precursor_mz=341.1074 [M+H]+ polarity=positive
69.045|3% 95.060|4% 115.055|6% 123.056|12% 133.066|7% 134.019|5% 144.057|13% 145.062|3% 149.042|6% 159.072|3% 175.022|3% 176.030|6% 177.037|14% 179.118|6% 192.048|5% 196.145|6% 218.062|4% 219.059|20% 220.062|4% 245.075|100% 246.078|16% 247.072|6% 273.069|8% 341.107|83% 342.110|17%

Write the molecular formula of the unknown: C17H16N4O2S. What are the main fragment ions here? 273.069 C14H13N2O2S+, 245.075 C13H13N2OS+, 219.059 C11H11N2OS+, 123.056 C6H7N2O+, 95.060 C5H7N2+. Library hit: N-[4-(2,3-dihydro-1-benzofuran-5-yl)-1,3-thiazol-2-yl]-2-(1H-imidazol-1-yl)propanamide. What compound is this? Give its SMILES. CC(C(=O)Nc1nc(-c2ccc3c(c2)CCO3)cs1)n1ccnc1. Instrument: Bruker timsTOF Pro 2. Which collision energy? 20/40/60 eV combined. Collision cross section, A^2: 189.0.
